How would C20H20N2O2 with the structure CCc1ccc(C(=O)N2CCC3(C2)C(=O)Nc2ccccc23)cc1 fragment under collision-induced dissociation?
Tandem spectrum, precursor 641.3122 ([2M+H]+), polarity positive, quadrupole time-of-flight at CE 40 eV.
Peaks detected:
idx	ProductMz	Abundance	assignment
1	321.1604	100	C20H21N2O2+
2	187.0862	5	C11H11N2O+
3	171.0947	3
4	133.0653	26	C9H9O+
Collision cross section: 262.4
